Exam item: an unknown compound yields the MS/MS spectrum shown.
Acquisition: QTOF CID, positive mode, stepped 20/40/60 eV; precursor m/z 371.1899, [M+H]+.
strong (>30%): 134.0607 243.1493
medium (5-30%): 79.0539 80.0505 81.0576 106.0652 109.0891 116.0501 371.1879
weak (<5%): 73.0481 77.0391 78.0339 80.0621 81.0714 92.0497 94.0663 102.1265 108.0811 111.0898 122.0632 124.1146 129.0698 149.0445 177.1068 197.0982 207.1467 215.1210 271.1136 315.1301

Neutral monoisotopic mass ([M+H]+): 371.1899 - 1.0073 = 370.1826 Da
Formula: C20H26N4OS, -0.3 ppm, RDBE 10 (one of 62 candidates at 10 ppm).
Which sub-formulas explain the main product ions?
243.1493 C15H19N2O+, loss of C5H8N2S
134.0607 C8H8NO+, loss of C12H19N3S
109.0891 C7H11N+, loss of C13H16N3OS
81.0576 C5H7N+, loss of C15H20N3OS
79.0539 C6H7+, loss of C14H20N4OS
Here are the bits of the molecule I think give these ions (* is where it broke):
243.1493 *C1CC12CCN(Cc1cccc(C(N)=O)c1)CC2
134.0607 *Cc1cccc(C(N)=O)c1
109.0891 *C1CC12CCN(*)CC2
79.0539 *c1cccc(*)c1
Verdict: CN(Cc1nccs1)C1CC12CCN(Cc1cccc(C(N)=O)c1)CC2 (formula C20H26N4OS).
